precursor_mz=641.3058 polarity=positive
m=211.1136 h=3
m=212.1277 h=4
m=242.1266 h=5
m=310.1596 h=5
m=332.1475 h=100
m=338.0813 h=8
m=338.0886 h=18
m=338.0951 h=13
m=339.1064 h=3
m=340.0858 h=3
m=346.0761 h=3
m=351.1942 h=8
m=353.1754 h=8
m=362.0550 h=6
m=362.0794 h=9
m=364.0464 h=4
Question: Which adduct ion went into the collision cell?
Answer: [2M+Na]+
Question: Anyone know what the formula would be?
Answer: C17H19N5O
Question: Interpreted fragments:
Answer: 332.1475 C17H19N5NaO+
Question: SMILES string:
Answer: Cc1ccccc1-n1nccc1NC(=O)CCCn1cccn1
Question: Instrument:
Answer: Bruker timsTOF Pro 2
Question: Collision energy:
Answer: 40 eV
Question: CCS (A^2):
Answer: 244.5
